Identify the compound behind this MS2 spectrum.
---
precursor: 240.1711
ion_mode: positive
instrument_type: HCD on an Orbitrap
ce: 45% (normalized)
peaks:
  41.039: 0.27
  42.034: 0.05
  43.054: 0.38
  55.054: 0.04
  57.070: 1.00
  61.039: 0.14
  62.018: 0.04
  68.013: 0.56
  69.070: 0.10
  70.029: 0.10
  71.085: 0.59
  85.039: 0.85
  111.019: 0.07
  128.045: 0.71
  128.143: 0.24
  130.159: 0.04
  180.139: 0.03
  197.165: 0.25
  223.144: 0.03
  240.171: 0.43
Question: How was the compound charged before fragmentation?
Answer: [M+H]+
Question: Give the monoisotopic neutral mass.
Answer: 239.1634
Question: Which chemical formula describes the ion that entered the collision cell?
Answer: C12H22N3O2+
Question: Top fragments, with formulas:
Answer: 128.045 C4H6N3O2+, 85.039 C3H5N2O+, 71.085 C5H11+, 57.070 C4H9+, 43.054 C3H7+
Question: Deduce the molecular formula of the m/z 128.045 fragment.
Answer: C4H6N3O2+
Question: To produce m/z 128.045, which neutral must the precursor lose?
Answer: C8H16
Question: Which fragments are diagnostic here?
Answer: 57.070 = butyl cation
Question: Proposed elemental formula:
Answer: C12H21N3O2
Question: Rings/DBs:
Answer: 4
Question: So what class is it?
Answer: Organoheterocyclic compounds > Diazines > Pyrimidines and pyrimidine derivatives
Question: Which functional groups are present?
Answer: aniline nitrogen; pyrimidine; long alkyl chain
Question: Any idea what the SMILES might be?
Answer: CCCCCCCCNc1cc(=O)[nH]c(=O)[nH]1
